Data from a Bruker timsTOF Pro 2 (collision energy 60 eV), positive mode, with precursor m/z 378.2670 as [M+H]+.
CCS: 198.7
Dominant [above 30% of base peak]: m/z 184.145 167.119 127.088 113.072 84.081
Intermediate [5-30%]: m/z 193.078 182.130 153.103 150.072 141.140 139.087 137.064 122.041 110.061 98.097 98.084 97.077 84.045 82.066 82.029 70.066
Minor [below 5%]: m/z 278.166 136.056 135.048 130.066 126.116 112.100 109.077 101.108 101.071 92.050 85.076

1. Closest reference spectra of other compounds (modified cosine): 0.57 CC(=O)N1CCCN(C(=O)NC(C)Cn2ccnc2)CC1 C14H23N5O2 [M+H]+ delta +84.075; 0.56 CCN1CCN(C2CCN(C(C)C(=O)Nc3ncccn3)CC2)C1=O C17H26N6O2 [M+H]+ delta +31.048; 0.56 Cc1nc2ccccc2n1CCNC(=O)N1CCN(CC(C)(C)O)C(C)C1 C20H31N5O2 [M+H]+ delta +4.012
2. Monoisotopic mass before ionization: 377.2591
3. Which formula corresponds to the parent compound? C20H32FN5O
4. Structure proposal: CC(CN1CCN(C)CC1)NC(=O)N1CCC(Nc2ccccc2F)CC1
